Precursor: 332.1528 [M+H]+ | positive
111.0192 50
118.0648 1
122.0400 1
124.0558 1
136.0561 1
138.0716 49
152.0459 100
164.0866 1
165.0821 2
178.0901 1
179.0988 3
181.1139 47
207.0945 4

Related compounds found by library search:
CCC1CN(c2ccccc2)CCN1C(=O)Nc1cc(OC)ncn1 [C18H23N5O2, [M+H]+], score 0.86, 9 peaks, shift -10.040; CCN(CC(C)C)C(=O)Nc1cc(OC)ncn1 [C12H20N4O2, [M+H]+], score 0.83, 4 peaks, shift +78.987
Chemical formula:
C16H18FN5O2
Annotated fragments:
207.0945 C11H12FN2O+; 181.1139 C10H14FN2+; 179.0988 C10H12FN2+; 152.0459 C6H6N3O2+; 138.0716 C8H9FN+
What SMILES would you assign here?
COc1cc(NC(=O)N2CCN(c3ccccc3F)CC2)ncn1
MS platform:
Bruker timsTOF Pro 2
CE:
40 eV
CCS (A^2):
181.1
